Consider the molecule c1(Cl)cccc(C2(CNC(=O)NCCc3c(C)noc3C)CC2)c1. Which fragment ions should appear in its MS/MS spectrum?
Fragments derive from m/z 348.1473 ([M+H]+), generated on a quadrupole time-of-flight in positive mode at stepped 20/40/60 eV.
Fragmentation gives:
**5-30%** 82.065 [C5H8N+],125.016 [C7H6Cl+],129.070 [C10H9+],130.078 [C10H10+],165.047 [C10H10Cl+],167.081 [C8H11N2O2+],184.108 [C8H14N3O2+],348.147 [C18H23ClN3O2+]
**>30%** 124.076 [C7H10NO+],141.103 [C7H13N2O+],182.074 [C10H13ClN+]
